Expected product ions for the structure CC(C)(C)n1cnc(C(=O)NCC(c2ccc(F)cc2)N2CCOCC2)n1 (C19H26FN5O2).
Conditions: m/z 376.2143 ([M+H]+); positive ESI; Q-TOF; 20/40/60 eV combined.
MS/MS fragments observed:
m/z	int	annotation
96.0199	21
118.0660	4
121.0459	5	C8H6F+
136.0568	3	C8H7FN+
137.0639	2	C8H8FN+
138.0725	25	C8H9FN+
164.0516	5	C9H7FNO+
215.0738	14	C11H8FN4+
233.0840	100	C11H10FN4O+
289.1469	59	C15H18FN4O+
376.2145	35	C19H27FN5O2+
